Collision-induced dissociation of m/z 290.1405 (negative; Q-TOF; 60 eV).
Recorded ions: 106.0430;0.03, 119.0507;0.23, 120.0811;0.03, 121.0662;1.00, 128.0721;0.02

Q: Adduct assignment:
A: [M-H]-
Q: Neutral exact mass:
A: 291.1471
Q: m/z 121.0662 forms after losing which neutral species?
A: C8H11NO3
Q: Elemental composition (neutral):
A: C16H21NO4
Q: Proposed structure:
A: Cc1ccc(OCC(=O)N2CCCC(C(=O)O)C2)cc1C
